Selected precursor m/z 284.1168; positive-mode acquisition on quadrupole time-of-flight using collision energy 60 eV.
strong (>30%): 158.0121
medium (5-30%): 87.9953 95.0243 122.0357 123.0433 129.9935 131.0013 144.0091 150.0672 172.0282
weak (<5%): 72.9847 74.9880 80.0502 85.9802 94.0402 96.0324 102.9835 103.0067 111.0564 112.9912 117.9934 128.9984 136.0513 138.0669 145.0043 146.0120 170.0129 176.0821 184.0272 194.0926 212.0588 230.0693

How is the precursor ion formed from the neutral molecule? [M+H]+
Uncharged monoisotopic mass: 283.1088
Precursor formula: C13H19ClN3O2+
Write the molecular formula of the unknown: C13H18ClN3O2
Rings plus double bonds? 6
Putative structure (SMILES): C1CC1COC1CCN(c2cn[nH]c(=O)c2Cl)CC1
Any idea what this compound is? 4-chloro-5-[4-(cyclopropylmethoxy)piperidin-1-yl]-2,3-dihydropyridazin-3-one
